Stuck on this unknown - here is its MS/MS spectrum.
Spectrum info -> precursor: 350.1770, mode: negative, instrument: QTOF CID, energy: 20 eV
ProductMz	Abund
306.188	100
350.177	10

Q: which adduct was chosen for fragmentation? [M-H]-. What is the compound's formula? C19H26FNO4. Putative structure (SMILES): O=C(O)C(c1ccc(F)cc1)N1CCC(OCC2CCCCO2)CC1. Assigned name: 2-(4-fluorophenyl)-2-{4-[(oxan-2-yl)methoxy]piperidin-1-yl}acetic acid.
